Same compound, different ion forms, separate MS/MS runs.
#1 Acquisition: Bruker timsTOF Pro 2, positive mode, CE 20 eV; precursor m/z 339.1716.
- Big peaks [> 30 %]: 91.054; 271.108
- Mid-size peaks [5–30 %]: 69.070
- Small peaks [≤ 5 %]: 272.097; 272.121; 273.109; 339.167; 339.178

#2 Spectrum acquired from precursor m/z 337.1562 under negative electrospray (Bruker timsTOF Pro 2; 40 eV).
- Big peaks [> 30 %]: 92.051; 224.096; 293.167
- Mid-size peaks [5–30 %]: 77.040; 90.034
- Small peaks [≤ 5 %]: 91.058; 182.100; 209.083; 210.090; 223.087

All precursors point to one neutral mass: 338.1643 from 339.1716 as [M+H]+, 338.1635 from 337.1562 as [M-H]-.
Molecular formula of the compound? C20H22N2O3
Which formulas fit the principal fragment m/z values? from the [M+H]+ precursor, 271.108 C15H15N2O3+, 91.054 C7H7+, 69.070 C5H9+
What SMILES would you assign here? Cc1nc(C(=O)N(Cc2ccccc2)C(C)C2CC2)ccc1C(=O)O
Substance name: 6-[benzyl(1-cyclopropylethyl)carbamoyl]-2-methylpyridine-3-carboxylic acid
